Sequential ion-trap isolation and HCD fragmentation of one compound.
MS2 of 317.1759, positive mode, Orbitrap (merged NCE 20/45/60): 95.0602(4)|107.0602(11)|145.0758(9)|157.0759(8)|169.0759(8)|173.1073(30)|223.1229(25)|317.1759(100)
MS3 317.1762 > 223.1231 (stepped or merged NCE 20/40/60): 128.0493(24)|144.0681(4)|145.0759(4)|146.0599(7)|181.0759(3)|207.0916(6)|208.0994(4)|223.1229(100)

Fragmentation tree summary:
C20H21N4+ -(C5H6N2)-> C15H15N2+
Identify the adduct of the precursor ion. [M+H]+. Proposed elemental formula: C20H20N4. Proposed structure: c1ccc(N2CC3CCN(c4nccc5ccccc45)C3C2)nc1. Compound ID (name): 1-[5-(pyridin-2-yl)-octahydropyrrolo[3,4-b]pyrrol-1-yl]isoquinoline.
